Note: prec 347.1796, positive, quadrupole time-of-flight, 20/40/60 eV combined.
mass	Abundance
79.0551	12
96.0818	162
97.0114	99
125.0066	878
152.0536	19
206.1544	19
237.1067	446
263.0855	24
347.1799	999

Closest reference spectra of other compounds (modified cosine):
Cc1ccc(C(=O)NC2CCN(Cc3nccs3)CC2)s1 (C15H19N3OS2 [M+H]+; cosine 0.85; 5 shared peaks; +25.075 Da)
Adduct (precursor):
[M+H]+
What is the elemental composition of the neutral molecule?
C19H26N2O2S
Functional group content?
amide, pyrrolidine, thiophene
Which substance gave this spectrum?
N-{3-[2-(2,2-dimethylcyclopropyl)acetyl]-3-azabicyclo[3.2.0]heptan-6-yl}-5-methylthiophene-3-carboxamide
2D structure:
Cc1cc(C(=O)NC2CC3CN(C(=O)CC4CC4(C)C)CC32)cs1
